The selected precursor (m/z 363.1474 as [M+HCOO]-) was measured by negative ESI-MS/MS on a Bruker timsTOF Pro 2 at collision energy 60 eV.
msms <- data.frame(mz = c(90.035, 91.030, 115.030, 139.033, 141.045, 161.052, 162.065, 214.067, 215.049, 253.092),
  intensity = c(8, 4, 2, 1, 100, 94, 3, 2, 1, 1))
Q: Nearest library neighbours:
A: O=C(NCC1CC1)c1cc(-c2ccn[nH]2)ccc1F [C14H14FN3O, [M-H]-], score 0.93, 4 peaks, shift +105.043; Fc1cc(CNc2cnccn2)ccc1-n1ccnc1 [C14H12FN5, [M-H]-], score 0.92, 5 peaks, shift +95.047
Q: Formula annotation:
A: C16H19FN4O2
Q: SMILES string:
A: CC1(NC(=O)NCc2ccc(-n3ccnc3)c(F)c2)CCOC1
